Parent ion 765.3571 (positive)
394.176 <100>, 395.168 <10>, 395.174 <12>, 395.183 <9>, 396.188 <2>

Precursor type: [2M+Na]+
Monoisotopic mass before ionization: 371.1845
Which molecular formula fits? C20H25N3O4
Formula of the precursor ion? C40H50N6NaO8+
Instrument: Bruker timsTOF Pro 2
Collision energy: stepped 20/40/60 eV
CCS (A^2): 261.8
